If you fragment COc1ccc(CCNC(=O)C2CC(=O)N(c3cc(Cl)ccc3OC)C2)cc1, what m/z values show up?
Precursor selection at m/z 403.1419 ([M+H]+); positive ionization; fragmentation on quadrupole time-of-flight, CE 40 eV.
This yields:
m/e;I(rel)
170.0375;1.00
155.0137;0.28
135.0809;0.23
154.0060;0.06
156.0110;0.04
117.0575;0.03
107.0730;0.03
105.0702;0.03
